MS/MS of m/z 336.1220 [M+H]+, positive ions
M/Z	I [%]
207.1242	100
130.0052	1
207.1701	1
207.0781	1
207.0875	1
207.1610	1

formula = C15H18ClN5O2
name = 3-chloro-4-{[1-(1-methyl-1H-1,2,3-triazole-4-carbonyl)piperidin-4-yl]methoxy}pyridine
smiles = Cn1cc(C(=O)N2CCC(COc3ccncc3Cl)CC2)nn1
instrument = Orbitrap ID-X
collision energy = NCE 15%
